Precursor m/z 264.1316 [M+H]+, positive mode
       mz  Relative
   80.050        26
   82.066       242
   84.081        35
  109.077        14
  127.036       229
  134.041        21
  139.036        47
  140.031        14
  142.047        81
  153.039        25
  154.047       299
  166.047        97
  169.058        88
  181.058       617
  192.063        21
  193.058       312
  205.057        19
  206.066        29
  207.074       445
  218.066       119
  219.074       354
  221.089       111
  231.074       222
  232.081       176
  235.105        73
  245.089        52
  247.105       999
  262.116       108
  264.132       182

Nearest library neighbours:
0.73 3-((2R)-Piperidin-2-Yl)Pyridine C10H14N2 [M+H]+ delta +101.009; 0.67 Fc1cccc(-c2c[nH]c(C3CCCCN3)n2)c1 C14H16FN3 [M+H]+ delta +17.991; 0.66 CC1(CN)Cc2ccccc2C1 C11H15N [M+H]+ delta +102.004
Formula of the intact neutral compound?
C14H15F2N3
Peak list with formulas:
247.105 C14H13F2N2+; 232.081 C13H10F2N2+; 231.074 C13H9F2N2+; 219.074 C12H9F2N2+; 207.074 C11H9F2N2+; 193.058 C10H7F2N2+; 181.058 C9H7F2N2+; 82.066 C5H8N+
Diagnostic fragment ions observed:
84.081 = tetrahydropyridinium (piperidine type)
Double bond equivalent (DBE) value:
8
Putative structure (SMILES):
Fc1ccc(-c2cnc(C3CCNCC3)[nH]2)cc1F
MS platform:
Bruker timsTOF Pro 2
CE:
40 eV
